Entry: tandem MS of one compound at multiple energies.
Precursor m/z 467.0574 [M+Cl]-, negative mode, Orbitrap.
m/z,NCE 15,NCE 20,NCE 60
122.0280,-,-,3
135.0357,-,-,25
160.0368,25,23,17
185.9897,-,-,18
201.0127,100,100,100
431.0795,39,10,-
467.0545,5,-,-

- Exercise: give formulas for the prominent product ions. 431.0795 C17H15F4N4O3S-
- Write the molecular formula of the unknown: C17H16F4N4O3S
- Report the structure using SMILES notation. S1(=O)(=O)N(C)c2ccc(F)cc2N1CCNC(=O)Nc1ccccc1C(F)(F)F
